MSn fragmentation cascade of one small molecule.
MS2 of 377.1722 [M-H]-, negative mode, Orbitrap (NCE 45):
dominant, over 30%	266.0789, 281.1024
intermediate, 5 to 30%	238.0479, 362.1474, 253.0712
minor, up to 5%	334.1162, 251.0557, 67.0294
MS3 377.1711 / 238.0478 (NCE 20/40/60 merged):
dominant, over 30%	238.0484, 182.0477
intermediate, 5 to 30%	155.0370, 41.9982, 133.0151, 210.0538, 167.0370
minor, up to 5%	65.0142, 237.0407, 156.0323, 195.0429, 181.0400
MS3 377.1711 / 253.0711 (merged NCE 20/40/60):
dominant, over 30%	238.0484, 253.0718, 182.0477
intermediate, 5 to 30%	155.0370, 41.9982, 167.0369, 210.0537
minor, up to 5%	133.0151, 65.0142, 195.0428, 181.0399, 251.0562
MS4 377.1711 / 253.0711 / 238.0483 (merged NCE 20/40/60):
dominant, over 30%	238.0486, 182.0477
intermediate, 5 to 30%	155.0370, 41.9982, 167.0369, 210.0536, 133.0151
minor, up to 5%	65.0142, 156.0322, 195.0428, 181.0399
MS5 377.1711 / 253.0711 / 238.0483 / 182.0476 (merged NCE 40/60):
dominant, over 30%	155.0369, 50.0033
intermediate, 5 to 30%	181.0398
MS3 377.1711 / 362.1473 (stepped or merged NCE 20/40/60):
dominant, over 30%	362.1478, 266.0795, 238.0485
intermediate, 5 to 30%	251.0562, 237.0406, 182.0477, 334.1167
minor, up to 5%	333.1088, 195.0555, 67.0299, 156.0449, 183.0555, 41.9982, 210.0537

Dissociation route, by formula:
C20H21N6O2-, minus C7H12N2 gives C13H9N4O2-, minus CH3 gives C12H6N4O2-, minus CN2O gives C11H6N2O-
C20H21N6O2-, minus CH3 gives C19H18N6O2-
{"formula": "C20H22N6O2", "smiles": "CCn1nccc1C(=O)Nc1cc(-c2cc3c(OC)cccc3n2CC)[nH]n1"}
